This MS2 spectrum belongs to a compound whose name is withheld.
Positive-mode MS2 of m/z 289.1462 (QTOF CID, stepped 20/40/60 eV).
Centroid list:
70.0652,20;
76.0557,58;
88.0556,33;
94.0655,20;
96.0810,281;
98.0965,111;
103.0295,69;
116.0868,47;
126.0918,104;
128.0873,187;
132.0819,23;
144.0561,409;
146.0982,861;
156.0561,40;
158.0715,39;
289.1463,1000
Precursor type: [M+H]+. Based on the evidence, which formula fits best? C15H17FN4O. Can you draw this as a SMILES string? N#Cc1ccc2ncc(CN3CCCC(F)(CO)C3)n2c1.
